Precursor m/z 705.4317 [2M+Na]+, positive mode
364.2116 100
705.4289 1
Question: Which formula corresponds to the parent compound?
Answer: C19H27N5O
Question: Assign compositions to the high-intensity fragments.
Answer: 364.2116 C19H27N5NaO+
Question: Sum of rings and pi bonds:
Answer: 9
Question: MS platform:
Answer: Bruker timsTOF Pro 2
Question: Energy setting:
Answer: 20 eV
Question: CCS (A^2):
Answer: 288.0
